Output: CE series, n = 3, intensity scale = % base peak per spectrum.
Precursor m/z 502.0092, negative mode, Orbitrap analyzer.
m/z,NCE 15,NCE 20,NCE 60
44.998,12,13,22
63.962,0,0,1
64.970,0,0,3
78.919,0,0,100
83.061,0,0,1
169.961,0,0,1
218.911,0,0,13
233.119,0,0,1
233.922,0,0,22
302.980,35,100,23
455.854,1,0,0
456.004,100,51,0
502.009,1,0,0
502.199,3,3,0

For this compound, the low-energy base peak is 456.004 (C17H19BrN3O3S2-) and the high-energy base peak is 78.919 (Br-).
Question: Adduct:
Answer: [M+HCOO]-
Question: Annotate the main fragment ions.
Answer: 456.004 C17H19BrN3O3S2-; 233.922 C6H5BrNO2S-; 218.911 C6H4BrO2S-; 78.919 Br-
Question: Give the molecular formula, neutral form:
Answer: C17H20BrN3O3S2
Question: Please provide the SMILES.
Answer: CC(NC(=O)N1CCN(S(=O)(=O)c2cccc(Br)c2)CC1)c1cccs1
